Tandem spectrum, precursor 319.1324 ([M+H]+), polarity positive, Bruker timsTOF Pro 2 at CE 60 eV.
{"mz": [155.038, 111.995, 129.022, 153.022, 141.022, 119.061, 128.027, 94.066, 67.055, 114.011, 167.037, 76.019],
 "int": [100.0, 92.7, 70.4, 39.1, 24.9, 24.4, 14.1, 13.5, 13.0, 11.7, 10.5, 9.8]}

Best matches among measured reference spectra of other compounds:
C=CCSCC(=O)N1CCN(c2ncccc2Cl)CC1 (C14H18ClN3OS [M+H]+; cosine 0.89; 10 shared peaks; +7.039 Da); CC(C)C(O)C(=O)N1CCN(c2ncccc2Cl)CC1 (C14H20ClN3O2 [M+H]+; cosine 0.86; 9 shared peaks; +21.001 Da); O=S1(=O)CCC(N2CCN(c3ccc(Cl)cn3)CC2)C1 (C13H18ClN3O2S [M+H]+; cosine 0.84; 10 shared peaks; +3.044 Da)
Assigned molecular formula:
C16H19ClN4O
What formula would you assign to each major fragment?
155.038 C7H8ClN2+, 129.022 C5H6ClN2+, 111.995 C5H3ClN+
Which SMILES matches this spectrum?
N#CC1(C(=O)N2CCN(c3ccc(Cl)cn3)CC2)CCCC1
